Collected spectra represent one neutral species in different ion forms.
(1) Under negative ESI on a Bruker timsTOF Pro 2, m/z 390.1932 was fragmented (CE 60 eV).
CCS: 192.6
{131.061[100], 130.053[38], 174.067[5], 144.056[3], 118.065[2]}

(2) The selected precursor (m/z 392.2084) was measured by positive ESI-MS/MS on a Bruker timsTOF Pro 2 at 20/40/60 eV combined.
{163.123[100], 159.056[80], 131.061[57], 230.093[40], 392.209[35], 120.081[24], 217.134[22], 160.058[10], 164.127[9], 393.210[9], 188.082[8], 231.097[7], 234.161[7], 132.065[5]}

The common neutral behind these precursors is 391.2005 from 390.1932 as [M-H]-; 391.2011 from 392.2084 as [M+H]+.
Formula	C22H25N5O2
Fragments	from the [M+H]+ precursor, 230.093 C12H12N3O2+; 163.123 C10H15N2+; 159.056 C9H7N2O+; 131.061 C8H7N2+; 120.081 C8H10N+
Smiles	O=C(Cc1ccc2cn[nH]c2c1)NCCC(=O)N1CCN(c2ccccc2)CC1
